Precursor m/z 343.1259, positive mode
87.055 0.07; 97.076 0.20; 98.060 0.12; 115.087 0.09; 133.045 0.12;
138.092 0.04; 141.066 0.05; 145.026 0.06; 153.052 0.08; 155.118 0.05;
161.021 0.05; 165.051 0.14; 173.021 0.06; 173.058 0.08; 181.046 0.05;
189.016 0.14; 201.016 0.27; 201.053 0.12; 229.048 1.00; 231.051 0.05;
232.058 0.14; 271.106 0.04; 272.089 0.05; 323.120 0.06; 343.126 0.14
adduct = [M+H]+
formula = C16H17F3N2O3
precursor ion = C16H18F3N2O3+
groups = amide; lactam; benzene ring; trifluoromethyl
smiles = O=C1CCN(C(=O)c2cc(C(F)(F)F)ccc2OCC=C)CCN1
instrument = Bruker timsTOF Pro 2
collision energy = 20/40/60 eV combined
ccs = 173.7
